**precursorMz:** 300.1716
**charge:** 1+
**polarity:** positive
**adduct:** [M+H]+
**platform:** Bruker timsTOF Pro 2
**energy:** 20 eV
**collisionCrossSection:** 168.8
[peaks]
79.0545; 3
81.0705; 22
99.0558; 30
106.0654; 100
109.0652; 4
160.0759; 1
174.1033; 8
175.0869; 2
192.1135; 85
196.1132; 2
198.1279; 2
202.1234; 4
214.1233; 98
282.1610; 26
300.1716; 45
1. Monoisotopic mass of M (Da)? 299.1634
2. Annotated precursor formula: C17H22N3O2+
3. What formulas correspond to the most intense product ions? 282.1610 C17H20N3O+; 214.1233 C14H16NO+; 192.1135 C10H14N3O+; 106.0654 C7H8N+; 99.0558 C4H7N2O+
4. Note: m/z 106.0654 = C7H8N+
5. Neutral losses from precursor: H2O (water) to 282.1610
6. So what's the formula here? C17H21N3O2
7. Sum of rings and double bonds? 9
8. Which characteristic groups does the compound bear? amide; urea; benzene ring
9. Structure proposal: O=C(Nc1ccccc1CN1CCNC1=O)C1CC=CCC1
